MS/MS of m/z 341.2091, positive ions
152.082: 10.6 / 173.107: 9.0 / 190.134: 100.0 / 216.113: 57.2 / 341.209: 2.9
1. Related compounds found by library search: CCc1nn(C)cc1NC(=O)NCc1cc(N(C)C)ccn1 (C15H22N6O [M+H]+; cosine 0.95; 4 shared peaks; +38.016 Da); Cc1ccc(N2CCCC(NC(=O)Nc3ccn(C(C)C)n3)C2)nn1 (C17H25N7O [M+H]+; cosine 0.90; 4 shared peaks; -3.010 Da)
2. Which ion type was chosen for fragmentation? [M+H]+
3. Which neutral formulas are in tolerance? C15H33FN2OS2 (0.0 ppm), C15H33O6P (+1.0 ppm), C18H24N6O (+2.0 ppm), C14H29FN2O6 (+2.5 ppm), C17H29ClN4O (-3.4 ppm); 17 CHNOPSFCl formulas within 5 ppm
4. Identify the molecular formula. C18H24N6O
5. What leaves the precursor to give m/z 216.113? C6H11N3
6. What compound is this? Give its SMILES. CC(C)n1cc(NC(=O)N2Cc3ncccc3N3CCCC3C2)cn1
7. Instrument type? Orbitrap ID-X
8. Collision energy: NCE 30
